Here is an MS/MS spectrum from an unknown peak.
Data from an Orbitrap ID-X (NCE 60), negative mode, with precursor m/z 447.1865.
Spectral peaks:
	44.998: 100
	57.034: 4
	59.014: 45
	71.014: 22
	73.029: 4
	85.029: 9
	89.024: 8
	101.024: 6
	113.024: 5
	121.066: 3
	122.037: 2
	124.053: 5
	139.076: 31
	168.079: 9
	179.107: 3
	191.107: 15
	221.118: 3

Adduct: [M+HCOO]-
Formula: C19H30O9
Class: Fatty acyl glycosides
Groups: ketone; alcohol; glycoside
Name: Spionoside B
Smiles: O(C(C)C=CC1(O)C2(C)COC1(C)CC(=O)C2)C1OC(CO)C(O)C(O)C1O
Reported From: Capparis spinosa, Capparis flavicans
